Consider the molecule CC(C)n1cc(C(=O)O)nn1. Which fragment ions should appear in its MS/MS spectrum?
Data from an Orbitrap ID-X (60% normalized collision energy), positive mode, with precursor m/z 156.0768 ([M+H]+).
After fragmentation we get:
30-100%:
69.0079 / 68.9968 / 96.0189 / 41.0384
5-30%:
44.0129 / 43.0541 / 53.0132 / 42.0337 / 43.0177 / 68.0127 / 114.0295 / 40.0180
